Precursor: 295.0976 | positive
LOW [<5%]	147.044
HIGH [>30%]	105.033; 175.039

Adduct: [M+H]+
Formula: C18H14O4
Groups: ketone; methoxy; benzene ring; furan
Smiles: COc1c(C(=O)CC(=O)c2ccccc2)ccc2occc12
Name: Pongamol
Instrument: Orbitrap ID-X
Collision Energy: NCE 30
